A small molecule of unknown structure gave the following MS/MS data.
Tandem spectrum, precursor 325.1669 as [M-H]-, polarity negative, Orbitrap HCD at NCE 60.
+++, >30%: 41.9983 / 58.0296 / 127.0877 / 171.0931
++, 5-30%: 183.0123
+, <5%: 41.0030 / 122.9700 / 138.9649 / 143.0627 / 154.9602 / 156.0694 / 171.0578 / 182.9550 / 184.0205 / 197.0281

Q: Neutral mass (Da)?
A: 326.1743
Q: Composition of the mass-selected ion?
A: C18H21N4O2-
Q: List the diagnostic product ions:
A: 41.9983 = cyanate
Q: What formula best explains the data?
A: C18H22N4O2
Q: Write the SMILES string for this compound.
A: CCc1cc(NC(=O)N2CCCC(C(N)=O)C2)c2ccccc2n1
Q: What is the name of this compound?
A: N1-(2-ethylquinolin-4-yl)piperidine-1,3-dicarboxamide
